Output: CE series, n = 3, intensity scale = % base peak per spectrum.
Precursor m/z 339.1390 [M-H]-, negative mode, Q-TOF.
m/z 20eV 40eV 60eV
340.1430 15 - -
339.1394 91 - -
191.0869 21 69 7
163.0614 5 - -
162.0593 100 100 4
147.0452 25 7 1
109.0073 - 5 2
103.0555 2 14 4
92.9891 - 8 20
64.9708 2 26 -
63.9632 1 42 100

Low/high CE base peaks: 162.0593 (C6H12NO2S-) / 63.9632 (O2S-).
Fragments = 162.0593 C6H12NO2S-; 147.0452 C9H7O2-; 103.0555 C8H7-; 92.9891 CH3NO2S-; 64.9708 HO2S-; 63.9632 O2S-
Formula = C16H24N2O4S
Smiles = CN(C(Cc1ccccc1)C(=O)O)S(=O)(=O)N1CCCCCC1
